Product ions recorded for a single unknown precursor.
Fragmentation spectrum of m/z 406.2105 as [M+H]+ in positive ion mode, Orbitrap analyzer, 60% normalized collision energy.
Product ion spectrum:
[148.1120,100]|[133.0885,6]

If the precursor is [M+H]+, then M = 406.2105 - 1.0073 = 405.2032 Da.
Mass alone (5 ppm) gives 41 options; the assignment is C22H26F3N3O, error +1.1 ppm, RDBE 10.
Here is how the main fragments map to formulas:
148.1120 C10H14N+, loss of C12H13F3N2O
133.0885 C9H11N+, loss of C13H16F3N2O
Fragments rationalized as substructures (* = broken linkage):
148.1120 *C(C)c1ccc(N(C)C)cc1
Identified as CC(NC(=O)C1CNCC1c1ccc(C(F)(F)F)cc1)c1ccc(N(C)C)cc1 (molecular formula C22H26F3N3O).
